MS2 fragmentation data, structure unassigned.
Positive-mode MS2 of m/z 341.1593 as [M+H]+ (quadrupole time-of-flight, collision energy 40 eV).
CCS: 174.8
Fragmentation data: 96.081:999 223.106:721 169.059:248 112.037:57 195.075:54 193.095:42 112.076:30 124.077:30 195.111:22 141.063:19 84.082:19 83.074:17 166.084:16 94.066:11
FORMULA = C16H19F3N4O
SMILES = O=C(CN1CCCC1Cn1cnc2ccccc21)NCC(F)(F)F
